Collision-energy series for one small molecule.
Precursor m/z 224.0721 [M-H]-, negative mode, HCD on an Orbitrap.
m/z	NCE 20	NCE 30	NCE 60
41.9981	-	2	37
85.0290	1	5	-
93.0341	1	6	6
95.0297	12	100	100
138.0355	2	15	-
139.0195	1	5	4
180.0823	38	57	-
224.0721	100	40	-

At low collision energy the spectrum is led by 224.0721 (C11H11FNO3-); at high energy, 95.0297 (C6H4F-) takes over.
{"fragments": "180.0823 C10H11FNO-, 95.0297 C6H4F-, 41.9981 CNO-", "formula": "C11H12FNO3", "smiles": "CC(C)(NC(=O)c1ccc(F)cc1)C(=O)O"}
